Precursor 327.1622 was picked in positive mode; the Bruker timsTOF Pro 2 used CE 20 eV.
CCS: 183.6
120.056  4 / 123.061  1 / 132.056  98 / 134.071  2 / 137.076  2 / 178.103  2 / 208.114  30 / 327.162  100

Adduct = [M+H]+
Neutral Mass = 326.1543
Formula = C18H19FN4O
Precursor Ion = C18H20FN4O+
Groups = tertiary amine; benzene ring; morpholine; imidazole; aryl fluoride
Smiles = Cc1cc(C2CN(Cc3cnc4cnccn34)CCO2)ccc1F
Name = 2-(4-fluoro-3-methylphenyl)-4-({imidazo[1,2-a]pyrazin-3-yl}methyl)morpholine
